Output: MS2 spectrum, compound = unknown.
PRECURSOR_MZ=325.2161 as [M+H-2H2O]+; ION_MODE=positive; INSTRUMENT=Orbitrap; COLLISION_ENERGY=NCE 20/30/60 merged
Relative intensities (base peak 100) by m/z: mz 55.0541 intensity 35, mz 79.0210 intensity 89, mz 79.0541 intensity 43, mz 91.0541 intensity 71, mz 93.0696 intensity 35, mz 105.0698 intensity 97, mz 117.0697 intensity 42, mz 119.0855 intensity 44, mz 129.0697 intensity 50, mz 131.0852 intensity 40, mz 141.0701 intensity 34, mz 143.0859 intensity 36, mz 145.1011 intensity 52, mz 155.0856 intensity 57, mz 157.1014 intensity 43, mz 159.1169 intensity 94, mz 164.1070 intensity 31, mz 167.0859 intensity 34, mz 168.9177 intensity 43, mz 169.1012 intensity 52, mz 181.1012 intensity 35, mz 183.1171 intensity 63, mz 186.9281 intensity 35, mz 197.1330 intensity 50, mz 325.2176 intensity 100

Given [M+H-2H2O]+, one obtains M = 325.2161 + 35.0139 = 360.2300 Da.
At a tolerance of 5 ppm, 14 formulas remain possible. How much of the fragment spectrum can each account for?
C22H32O4 -0.3 ppm, 84%
C16H33N4O3P +2.6 ppm, 59%
C15H29FN6O3 +4.0 ppm, 59%
Fragment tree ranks C22H32O4 first (-0.3 ppm, RDBE 7).
Annotated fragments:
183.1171 C14H15+, loss of C8H14O2
159.1169 C12H15+, loss of C10H14O2
155.0856 C12H11+, loss of C10H18O2
105.0698 C8H9+, loss of C14H20O2
91.0541 C7H7+, loss of C15H22O2
Rough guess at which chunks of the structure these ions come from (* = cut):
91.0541 *C(*)C(C)CC#CC
The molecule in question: Iloprost (C22H32O4), SMILES CC#CCC(C)C(O)C=CC1C(O)CC2CC(=CCCCC(=O)O)CC21.
